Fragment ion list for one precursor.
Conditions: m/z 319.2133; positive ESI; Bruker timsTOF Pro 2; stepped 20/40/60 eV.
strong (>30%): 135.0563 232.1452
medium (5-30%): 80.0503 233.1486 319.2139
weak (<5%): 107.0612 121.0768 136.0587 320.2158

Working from [M+H]+: M = 319.2133 - 1.0073 = 318.2060 Da.
Of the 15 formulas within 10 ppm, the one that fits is C17H26N4O2 (+1.4 ppm, RDBE 7).
Diagnostic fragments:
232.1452 C13H18N3O+, loss of morpholine (C4H9NO)
135.0563 C7H7N2O+, loss of C10H20N2O
107.0612 C6H7N2+, loss of C11H20N2O2
80.0503 C5H6N+, loss of C12H21N3O2
So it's C1(CN2CCOCC2)CCCCN1C(=O)c1ccc(NC)nc1, which fits C17H26N4O2.
